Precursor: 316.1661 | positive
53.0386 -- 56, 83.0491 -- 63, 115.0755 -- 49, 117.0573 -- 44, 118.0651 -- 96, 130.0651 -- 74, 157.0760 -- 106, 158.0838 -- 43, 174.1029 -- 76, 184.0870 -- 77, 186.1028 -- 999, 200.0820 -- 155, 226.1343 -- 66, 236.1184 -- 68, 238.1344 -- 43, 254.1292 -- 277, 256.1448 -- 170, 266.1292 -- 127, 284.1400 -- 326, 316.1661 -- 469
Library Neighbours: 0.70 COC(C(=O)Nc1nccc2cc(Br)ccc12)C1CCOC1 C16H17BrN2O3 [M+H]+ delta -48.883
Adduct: [M+H]+
Formula: C17H21N3O3
Precursor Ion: C17H22N3O3+
Fragments: 284.1400 C16H18N3O2+; 256.1448 C15H18N3O+; 254.1292 C15H16N3O+; 200.0820 C11H10N3O+; 186.1028 C11H12N3+
Smiles: COC1(C(=O)Nc2cc(C)n(-c3ccccc3)n2)CCOCC1
Instrument: Orbitrap ID-X
Collision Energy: stepped or merged NCE 20/30/60
